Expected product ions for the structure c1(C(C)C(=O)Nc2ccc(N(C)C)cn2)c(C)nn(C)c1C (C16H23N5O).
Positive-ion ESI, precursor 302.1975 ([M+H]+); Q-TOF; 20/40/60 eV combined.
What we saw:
81.0586 2
121.0773 3 C7H9N2+
122.0813 5
137.1084 100 C8H13N2+
138.1057 20
164.1192 5 C9H14N3+
165.1043 6 C9H13N2O+
302.1984 68 C16H24N5O+
CCS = 177.5
